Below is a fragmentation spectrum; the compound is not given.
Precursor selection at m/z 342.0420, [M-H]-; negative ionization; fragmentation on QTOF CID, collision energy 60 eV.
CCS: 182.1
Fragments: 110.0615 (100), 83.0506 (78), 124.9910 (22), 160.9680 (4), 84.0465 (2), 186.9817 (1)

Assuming [M-H]-, subtracting the adduct gives 342.0420 + 1.0073 = 343.0493 Da for the neutral.
There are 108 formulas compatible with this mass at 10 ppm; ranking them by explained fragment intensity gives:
C11H18ClNO7S +0.1 ppm, 100%
C10H18NO8PS +0.6 ppm, 100%
C9H12ClF2N5O5 -0.7 ppm, 100%
C14H15Cl2N3O3 +0.7 ppm, 100%
Fragment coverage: C14H15Cl2N3O3 equals C11H18ClNO7S. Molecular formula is C14H15Cl2N3O3 (+0.7 ppm, RDBE 8).
Can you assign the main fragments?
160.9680 C5H3Cl2N2-, loss of C9H11NO3
124.9910 C5H2ClN2-, loss of C9H12ClNO3
110.0615 C6H8NO-, loss of C8H6Cl2N2O2
83.0506 C5H7O-, loss of C9H7Cl2N3O2
Substructure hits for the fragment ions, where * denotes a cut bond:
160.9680 *N(*)c1ncc(Cl)cc1Cl
The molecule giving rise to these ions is O=C(O)C1(C(=O)N2CCN(c3ncc(Cl)cc3Cl)CC2)CC1 (C14H15Cl2N3O3).
